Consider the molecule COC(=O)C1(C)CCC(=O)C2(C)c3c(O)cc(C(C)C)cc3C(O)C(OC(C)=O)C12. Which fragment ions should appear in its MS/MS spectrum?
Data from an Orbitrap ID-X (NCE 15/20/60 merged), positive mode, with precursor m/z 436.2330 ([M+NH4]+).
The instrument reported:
211.1120;100
239.1070;53
281.1540;86
313.1803;15
323.1646;24
341.1748;87
383.1855;55
401.1961;36
